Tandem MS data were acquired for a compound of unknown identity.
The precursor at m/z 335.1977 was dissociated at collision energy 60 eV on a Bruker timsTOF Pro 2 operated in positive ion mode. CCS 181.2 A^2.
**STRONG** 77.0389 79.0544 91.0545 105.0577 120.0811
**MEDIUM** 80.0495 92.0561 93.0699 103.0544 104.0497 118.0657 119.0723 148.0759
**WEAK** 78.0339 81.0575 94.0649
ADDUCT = [M+H]+
NEUTRAL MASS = 334.1893
PRECURSOR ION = C18H27N2O4+
FRAGMENTS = 120.0811 C8H10N+; 105.0577 C7H7N+; 77.0389 C6H5+
DIAGNOSTIC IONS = 77.0389 = phenyl
FORMULA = C18H26N2O4
SMILES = CCOC(=O)CN(CC1CCCO1)C(=O)c1cccc(N(C)C)c1
